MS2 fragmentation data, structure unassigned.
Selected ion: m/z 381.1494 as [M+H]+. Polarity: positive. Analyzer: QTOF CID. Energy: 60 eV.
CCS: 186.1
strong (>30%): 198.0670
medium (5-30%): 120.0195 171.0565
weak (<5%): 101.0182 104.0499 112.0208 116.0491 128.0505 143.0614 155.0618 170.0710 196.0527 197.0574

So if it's [M+H]+, the molecule itself is 381.1494 - 1.0073 = 380.1421 Da.
118 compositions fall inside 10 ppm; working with C19H20N6OS (+0.5 ppm; RDBE 13).
Taking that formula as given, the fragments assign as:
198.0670 C11H8N3O+, loss of C8H13N3S
120.0195 C5H2N3O+, loss of C14H19N3S
101.0182 C3H5N2S+, loss of C16H16N4O
Parts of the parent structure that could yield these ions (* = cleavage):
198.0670 *C(=O)Nc1cnc(-c2ccccc2)nc1
120.0195 *C(=O)Nc1cnc(*)nc1
101.0182 *Nc1nccs1
Structure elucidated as c1cnc(NC2CCN(C(=O)Nc3cnc(-c4ccccc4)nc3)CC2)s1; its formula is C19H20N6OS.
